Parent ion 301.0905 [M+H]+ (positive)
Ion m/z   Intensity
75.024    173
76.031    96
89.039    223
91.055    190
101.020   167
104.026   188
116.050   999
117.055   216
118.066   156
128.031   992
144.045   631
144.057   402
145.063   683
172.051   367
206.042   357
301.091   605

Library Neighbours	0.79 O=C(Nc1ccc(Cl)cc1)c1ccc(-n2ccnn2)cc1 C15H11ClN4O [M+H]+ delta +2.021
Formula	C15H10F2N4O
Smiles	O=C(Nc1ccc(F)cc1F)c1cccc(-n2ccnn2)c1
Instrument	Bruker timsTOF Pro 2
Collision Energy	40 eV
Ccs	176.7
